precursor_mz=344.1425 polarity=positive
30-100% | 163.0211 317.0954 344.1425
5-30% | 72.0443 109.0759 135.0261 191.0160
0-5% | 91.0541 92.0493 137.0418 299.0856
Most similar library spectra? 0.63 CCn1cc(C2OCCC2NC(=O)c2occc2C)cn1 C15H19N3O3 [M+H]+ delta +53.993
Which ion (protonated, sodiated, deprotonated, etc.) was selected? [M+H]+
Formulas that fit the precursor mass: C18H21N3O2S (-0.7 ppm), C13H22ClN7S (+1.8 ppm), C13H21F4N3OS (+3.1 ppm), C19H22NO3P (+4.4 ppm); 27 CHNOPSFCl formulas within 5 ppm
Candidate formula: C18H21N3O2S
What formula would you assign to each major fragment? 191.0160 C10H7O2S+, 163.0211 C9H7OS+, 137.0418 C8H9S+, 135.0261 C8H7S+, 109.0759 C6H9N2+, 92.0493 C6H6N+, 72.0443 C3H6NO+
What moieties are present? amide; pyridine; thiophene
Output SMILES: CN(C)C(=O)c1cc2c(s1)CCC(C(=O)NCc1ccncc1)C2
Give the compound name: N2,N2-DIMETHYL-N5-[(PYRIDIN-4-YL)METHYL]-4,5,6,7-TETRAHYDRO-1-BENZOTHIOPHENE-2,5-DICARBOXAMIDE
MS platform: Orbitrap ID-X
Which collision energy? merged NCE 20/30/45/60
